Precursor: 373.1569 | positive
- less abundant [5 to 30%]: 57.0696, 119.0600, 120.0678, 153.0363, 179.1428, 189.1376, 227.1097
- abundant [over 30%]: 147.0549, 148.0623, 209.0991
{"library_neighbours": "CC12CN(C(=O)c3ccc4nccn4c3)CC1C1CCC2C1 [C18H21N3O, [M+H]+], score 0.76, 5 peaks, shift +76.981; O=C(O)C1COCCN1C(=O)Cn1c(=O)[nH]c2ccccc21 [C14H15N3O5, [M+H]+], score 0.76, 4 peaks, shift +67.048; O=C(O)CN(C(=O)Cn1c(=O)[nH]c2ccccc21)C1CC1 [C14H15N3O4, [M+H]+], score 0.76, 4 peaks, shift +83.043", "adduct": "[M+H]+", "formula": "C20H24N2O3S", "fragments": "209.0991 C12H17OS+; 148.0623 C8H8N2O+; 147.0549 C8H7N2O+; 120.0678 C7H8N2+; 119.0600 C7H7N2+", "diagnostic_ions": "57.0696 = butyl cation", "smiles": "Cc1cc(C(C)(C)C)cc(C)c1S(=O)(=O)N1CC(=O)Nc2ccccc21", "instrument": "Orbitrap ID-X", "collision_energy": "NCE 20"}
